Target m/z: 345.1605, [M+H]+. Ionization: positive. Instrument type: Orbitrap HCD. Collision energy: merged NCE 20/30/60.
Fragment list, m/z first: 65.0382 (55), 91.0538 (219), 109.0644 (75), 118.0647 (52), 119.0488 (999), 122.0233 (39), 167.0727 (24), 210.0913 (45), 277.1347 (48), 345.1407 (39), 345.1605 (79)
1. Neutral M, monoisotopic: 344.1525
2. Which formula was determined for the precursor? C22H21N2O2+
3. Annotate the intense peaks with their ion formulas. 210.0913 C14H12NO+; 122.0233 C6H4NO2+; 119.0488 C8H7O+; 118.0647 C8H8N+; 91.0538 C7H7+; 65.0382 C5H5+
4. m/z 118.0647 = C8H8N+
5. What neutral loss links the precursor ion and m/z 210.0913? C8H9NO
6. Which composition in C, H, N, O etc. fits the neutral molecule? C22H20N2O2
7. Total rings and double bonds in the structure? 14
8. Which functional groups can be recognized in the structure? amide; benzene ring; furan
9. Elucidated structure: N1(C(=O)c2ccccc2C)N=C(c2ccc(C)cc2)CC1c1ccco1
